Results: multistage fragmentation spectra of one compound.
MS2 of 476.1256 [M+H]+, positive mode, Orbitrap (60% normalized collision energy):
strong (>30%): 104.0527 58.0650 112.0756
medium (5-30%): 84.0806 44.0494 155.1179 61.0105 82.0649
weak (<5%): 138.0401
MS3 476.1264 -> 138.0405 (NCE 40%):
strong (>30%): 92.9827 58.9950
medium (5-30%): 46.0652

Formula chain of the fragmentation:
C20H31ClN3O2S3+ -(C16H19ClN2O2S)-> C4H12NS2+
{"formula": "C20H30ClN3O2S3", "smiles": "C(CNC(=O)C1CCN(C(=O)CSc2ccc(Cl)cc2)CC1)SSCCN(C)C", "name": "6H05"}
